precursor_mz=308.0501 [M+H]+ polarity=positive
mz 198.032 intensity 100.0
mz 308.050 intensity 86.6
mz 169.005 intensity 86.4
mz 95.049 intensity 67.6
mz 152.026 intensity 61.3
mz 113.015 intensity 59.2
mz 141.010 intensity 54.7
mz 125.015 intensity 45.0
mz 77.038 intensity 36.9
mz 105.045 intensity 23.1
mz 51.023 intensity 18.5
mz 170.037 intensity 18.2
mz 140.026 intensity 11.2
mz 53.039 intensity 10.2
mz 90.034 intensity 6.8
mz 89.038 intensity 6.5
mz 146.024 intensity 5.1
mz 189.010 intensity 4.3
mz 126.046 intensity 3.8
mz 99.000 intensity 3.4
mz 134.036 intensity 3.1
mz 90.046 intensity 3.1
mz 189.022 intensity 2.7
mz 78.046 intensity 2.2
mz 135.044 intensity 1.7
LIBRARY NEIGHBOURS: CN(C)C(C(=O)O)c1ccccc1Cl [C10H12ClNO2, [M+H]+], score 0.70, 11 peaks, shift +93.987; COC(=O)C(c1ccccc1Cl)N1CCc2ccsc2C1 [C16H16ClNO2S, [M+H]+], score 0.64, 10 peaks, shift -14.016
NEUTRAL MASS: 307.0434
FORMULA: C15H14ClNO2S
CLASS: Organic acids and derivatives > Carboxylic acids and derivatives
SMILES: C1CN(C(C(=O)O)c2ccccc2Cl)Cc2ccsc21
NAME: clopidogrel carboxylic acid
INSTRUMENT: Orbitrap ID-X, MSn scans merged into one pseudo-MS2
COLLISION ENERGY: merged NCE 15/20/30/40/60
